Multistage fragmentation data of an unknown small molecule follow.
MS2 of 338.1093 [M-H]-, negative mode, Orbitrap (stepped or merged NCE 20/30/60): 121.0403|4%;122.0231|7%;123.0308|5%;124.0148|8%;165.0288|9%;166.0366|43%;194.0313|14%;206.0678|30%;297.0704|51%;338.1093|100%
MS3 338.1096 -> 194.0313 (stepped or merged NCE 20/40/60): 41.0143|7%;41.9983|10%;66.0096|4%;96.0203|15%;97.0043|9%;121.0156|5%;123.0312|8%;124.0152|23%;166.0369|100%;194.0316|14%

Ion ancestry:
C13H16N5O6- -(C7H12O3)-> C6H4N5O3-
Formula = C13H17N5O6
Class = Nucleosides, nucleotides, and analogues / Purine nucleosides
Smiles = C=CCn1c(=O)n(C2OC(CO)C(O)C2O)c2[nH]c(N)nc(=O)c21
Name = 2-amino-9-[(2R,3R,4S,5R)-3,4-dihydroxy-5-(hydroxymethyl)oxolan-2-yl]-6-hydroxy-7-prop-2-enylpurin-8-one
